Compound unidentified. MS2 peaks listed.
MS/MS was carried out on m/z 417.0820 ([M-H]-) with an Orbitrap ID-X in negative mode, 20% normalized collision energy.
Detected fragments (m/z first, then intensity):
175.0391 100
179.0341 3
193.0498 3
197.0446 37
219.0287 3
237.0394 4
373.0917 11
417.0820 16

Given [M-H]-, one obtains M = 417.0820 + 1.0073 = 418.0893 Da.
Entry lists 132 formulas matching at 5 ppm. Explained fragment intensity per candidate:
C15H19ClN4O8 +0.3 ppm, 100%
C16H22F4O4S2 -0.7 ppm, 100%
C14H19N4O9P +0.7 ppm, 100%
C20H18O10 -1.7 ppm, 100%
Tie-break: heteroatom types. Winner C20H18O10 (-1.7 ppm, RDBE 12); runner-up C15H19ClN4O8 needs more element kinds.
Given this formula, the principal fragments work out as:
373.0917 C19H17O8-, loss of carbon dioxide (CO2)
237.0394 C11H9O6-, loss of C9H8O4
197.0446 C9H9O5-, loss of C11H8O5
179.0341 C9H7O4-, loss of C11H10O6; caffeate
175.0391 C10H7O3-, loss of C10H10O7
Substructures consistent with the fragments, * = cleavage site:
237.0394 *OC(=O)C=Cc1ccc(O)c(O)c1CC(=O)O
197.0446 *OC(Cc1ccc(O)c(O)c1)C(=O)O
179.0341 *C(Cc1ccc(O)c(O)c1)C(=O)O
Answer: Salvianolic acid D; C20H18O10; O=C(O)Cc1c(C=CC(=O)OC(Cc2ccc(O)c(O)c2)C(=O)O)ccc(O)c1O
Classification: Phenylpropanoids and polyketides > Cinnamic acids and derivatives
Reference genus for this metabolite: Salvia
